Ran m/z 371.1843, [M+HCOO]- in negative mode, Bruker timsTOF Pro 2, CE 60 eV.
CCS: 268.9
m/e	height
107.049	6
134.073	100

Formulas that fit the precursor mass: C19H25F3O (+1.1 ppm), C17H22N6O (+1.8 ppm), C13H30N2O5S (-4.4 ppm), C14H28F2N2O2S (+6.6 ppm); 33 CHNOPSFCl formulas within 10 ppm
Molecular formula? C17H22N6O
What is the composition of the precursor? C18H23N6O3-
Best-matching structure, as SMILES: CCn1cc(C2NC(=O)CCC2Nc2ccnc(C3CC3)n2)cn1
